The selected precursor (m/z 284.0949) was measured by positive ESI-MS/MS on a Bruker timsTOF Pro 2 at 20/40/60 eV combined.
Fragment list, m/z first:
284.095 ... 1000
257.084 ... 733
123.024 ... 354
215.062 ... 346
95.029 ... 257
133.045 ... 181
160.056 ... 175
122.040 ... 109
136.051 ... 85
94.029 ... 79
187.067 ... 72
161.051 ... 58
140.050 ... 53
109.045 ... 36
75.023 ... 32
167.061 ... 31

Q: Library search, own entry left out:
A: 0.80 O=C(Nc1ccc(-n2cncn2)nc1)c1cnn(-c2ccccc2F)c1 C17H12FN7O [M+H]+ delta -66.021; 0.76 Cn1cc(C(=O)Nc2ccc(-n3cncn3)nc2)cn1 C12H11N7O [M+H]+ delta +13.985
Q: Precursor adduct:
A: [M+H]+
Q: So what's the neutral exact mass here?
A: 283.0869
Q: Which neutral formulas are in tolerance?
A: C16H14ClN3 (0.0 ppm), C14H10FN5O (+2.4 ppm), C9H10F5N5 (+7.0 ppm), C9H19ClN3O3P (+8.4 ppm), C9H17NO9 (-9.6 ppm); 28 CHNOPSFCl formulas within 10 ppm
Q: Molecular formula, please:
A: C14H10FN5O
Q: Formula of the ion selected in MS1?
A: C14H11FN5O+
Q: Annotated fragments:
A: 215.062 C12H8FN2O+; 187.067 C11H8FN2+; 167.061 C11H7N2+; 123.024 C7H4FO+; 122.040 C7H5FN+; 109.045 C7H6F+; 95.029 C6H4F+; 75.023 C6H3+
Q: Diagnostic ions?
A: 109.045 = fluorobenzyl
Q: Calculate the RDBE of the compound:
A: 12
Q: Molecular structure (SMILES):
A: O=C(Nc1ccc(-n2cncn2)nc1)c1ccc(F)cc1
Q: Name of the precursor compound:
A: 4-fluoro-N-[6-(1H-1,2,4-triazol-1-yl)pyridin-3-yl]benzamide
